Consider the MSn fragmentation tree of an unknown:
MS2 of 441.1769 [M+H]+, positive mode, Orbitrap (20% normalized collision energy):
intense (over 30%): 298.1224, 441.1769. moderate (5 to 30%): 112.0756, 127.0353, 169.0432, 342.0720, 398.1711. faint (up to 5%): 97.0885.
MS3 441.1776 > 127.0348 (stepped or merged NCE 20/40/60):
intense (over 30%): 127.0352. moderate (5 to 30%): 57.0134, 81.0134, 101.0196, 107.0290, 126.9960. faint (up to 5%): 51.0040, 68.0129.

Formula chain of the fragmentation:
C20H27F2N4O3S+ -(C13H22N4O3S)-> C7H5F2+
{"formula": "C20H26F2N4O3S", "smiles": "CCCn1cc(C(=O)NCc2ccc(F)cc2F)c(S(=O)(=O)N2CCC(C)CC2)n1", "name": "N-[(2,4-DIFLUOROPHENYL)METHYL]-3-[(4-METHYLPIPERIDIN-1-YL)SULFONYL]-1-PROPYL-1H-PYRAZOLE-4-CARBOXAMIDE"}
